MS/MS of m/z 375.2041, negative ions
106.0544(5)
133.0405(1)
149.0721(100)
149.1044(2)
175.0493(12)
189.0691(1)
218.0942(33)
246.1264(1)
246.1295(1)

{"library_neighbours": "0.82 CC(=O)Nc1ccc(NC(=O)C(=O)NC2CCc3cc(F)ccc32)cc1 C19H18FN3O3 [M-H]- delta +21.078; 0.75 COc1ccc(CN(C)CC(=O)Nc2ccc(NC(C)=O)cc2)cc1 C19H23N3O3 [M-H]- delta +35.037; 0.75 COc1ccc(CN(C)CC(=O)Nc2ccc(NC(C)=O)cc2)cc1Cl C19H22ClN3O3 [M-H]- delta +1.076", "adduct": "[M-H]-", "formula": "C19H28N4O4", "smiles": "c1(NC(=O)CN(CC)CC(=O)N2CCOC(C)C2)ccc(NC(C)=O)cc1", "instrument": "Bruker timsTOF Pro 2", "collision_energy": "40 eV", "ccs": "196.6"}
